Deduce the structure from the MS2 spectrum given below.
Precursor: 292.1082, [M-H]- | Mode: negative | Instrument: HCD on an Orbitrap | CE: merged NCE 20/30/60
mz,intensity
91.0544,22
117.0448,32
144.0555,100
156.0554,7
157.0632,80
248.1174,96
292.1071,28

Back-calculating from [M-H]-, 292.1082 + 1.0073 yields a neutral mass of 293.1155 Da.
5 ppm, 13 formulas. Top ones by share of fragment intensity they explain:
C12H16ClN7 -0.3 ppm, 71%
C10H12FN9O +2.0 ppm, 71%
C17H15N3O2 -3.2 ppm, 100%
C8H17FN7O2P -3.6 ppm, 70%
C10H20F4NO2P -4.4 ppm, 84%
Annotation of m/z 91.0544 as C7H7- requires C17H15N3O2; C10H20F4NO2P cannot supply it.
Preferred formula C17H15N3O2 -- -3.2 ppm, RDBE 12, strongest fragment support.
Here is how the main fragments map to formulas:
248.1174 C16H14N3-, loss of carbon dioxide (CO2)
157.0632 C9H7N3-, loss of C8H7O2
156.0554 C9H6N3-, loss of C8H8O2
144.0555 C8H6N3-, loss of C9H8O2
91.0544 C7H7-, loss of C10H7N3O2
Matched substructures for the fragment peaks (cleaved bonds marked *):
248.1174 *C(Cc1ccccc1)Nc1ncnc2ccccc12
157.0632 *C(*)Nc1ncnc2ccccc12
156.0554 *C(*)Nc1ncnc2ccccc12
144.0555 *Nc1ncnc2ccccc12
Compound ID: 3-phenyl-2-[(quinazolin-4-yl)amino]propanoicacid; molecular formula C17H15N3O2; SMILES O=C(O)C(Cc1ccccc1)Nc1ncnc2ccccc12
